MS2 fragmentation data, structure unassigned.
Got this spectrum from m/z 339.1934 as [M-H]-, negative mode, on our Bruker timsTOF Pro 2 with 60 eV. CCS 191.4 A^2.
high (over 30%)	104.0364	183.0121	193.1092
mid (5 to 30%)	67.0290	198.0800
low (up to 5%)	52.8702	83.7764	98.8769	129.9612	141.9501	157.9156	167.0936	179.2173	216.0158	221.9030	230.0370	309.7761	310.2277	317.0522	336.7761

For [M-H]- the neutral molecule weighs 339.1934 + 1.0073 = 340.2007.
There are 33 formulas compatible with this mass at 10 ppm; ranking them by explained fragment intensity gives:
C18H24N6O -1.4 ppm, 75%
C15H25FN6O2 -4.8 ppm, 75%
C16H29N4O2P -6.3 ppm, 75%
Coverage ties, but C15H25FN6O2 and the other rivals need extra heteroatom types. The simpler C18H24N6O is right (-1.4 ppm; RDBE 10).
Explaining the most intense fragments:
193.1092 C9H13N4O-, loss of C9H10N2
104.0364 C6H4N2-, loss of C12H19N4O
Match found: C18H24N6O / CC(C)n1c(C2C(C3CC3)CCN2Cc2cc(C#N)c[nH]2)n[nH]c1=O
